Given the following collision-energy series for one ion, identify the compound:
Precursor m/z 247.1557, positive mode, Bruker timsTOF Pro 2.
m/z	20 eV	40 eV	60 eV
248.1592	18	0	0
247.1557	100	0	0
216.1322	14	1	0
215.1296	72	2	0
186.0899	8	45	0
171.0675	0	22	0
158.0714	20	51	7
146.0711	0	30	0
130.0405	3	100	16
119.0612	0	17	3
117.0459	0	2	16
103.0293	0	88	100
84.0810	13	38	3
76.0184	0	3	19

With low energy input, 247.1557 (C13H19N4O+) is the prominent product ion; with high energy input, 103.0293 (C6H3N2+) is.
- Fragmented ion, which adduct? [M+H]+
- Predicted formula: C13H18N4O
- What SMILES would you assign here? C(#N)c1ccc(N2CCN(CCOC)CC2)cn1
